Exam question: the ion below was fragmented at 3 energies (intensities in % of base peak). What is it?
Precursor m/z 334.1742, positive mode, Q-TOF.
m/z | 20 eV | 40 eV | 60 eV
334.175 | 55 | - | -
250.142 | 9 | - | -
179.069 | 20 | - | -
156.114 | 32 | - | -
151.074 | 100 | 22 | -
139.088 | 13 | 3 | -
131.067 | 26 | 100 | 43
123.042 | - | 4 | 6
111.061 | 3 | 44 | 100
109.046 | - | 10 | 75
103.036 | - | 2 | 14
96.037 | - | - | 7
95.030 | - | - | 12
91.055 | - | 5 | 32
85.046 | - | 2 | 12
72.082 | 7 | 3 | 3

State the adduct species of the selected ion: [M+H]+. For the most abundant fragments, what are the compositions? 179.069 C8H10F3O+, 156.114 C7H14N3O+, 151.074 C7H10F3+, 131.067 C7H9F2+, 103.036 C5H5F2+, 85.046 C5H6F+. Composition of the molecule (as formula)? C15H22F3N3O2. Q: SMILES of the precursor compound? Cc1noc(C(NC(=O)C2CCCC(C(F)(F)F)C2)C(C)C)n1. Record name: N-[2-methyl-1-(3-methyl-1,2,4-oxadiazol-5-yl)propyl]-3-(trifluoromethyl)cyclohexane-1-carboxamide.
